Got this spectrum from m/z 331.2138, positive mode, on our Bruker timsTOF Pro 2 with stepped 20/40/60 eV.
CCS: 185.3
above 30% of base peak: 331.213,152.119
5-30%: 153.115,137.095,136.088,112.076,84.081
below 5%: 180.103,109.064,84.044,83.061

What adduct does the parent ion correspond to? [M+H]+
Formula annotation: C18H26N4O2
Output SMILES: Cc1cc(NC(=O)C2CCN(C(=O)C3CC3)CC2)nc(C(C)C)n1
